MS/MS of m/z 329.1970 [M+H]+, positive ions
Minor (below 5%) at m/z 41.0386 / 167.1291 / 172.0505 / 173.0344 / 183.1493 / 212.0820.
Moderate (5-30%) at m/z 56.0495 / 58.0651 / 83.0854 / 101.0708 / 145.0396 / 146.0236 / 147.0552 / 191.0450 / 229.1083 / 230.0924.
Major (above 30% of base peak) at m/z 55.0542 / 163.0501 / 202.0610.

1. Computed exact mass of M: 328.1899
2. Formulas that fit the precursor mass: C18H24N4O2 (-0.6 ppm), C10H28N6O4S (+1.4 ppm), C10H26ClFN8O (-1.5 ppm), C11H24N10S (-2.7 ppm); 16 CHNOPSFCl formulas within 5 ppm
3. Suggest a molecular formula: C18H24N4O2
4. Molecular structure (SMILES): O=C(NCCCNC1CCCCC1)c1nc(=O)c2ccccc2[nH]1
5. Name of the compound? N-[3-(cyclohexylamino)propyl]-4-oxo-3,4-dihydroquinazoline-2-carboxamide
6. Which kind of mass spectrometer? Orbitrap ID-X
7. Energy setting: 60% (normalized)
